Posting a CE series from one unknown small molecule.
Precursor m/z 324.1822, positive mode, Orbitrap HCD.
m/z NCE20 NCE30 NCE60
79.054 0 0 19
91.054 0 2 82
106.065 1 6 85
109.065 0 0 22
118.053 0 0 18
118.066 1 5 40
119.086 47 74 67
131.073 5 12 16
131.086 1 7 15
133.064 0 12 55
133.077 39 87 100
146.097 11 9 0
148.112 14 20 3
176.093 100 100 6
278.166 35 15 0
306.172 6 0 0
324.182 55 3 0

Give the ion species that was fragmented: [M+H]+. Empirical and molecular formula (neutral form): C18H21N5O. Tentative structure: Cc1ccc(-n2nnnc2NCC(O)c2cc(C)cc(C)c2)cc1.
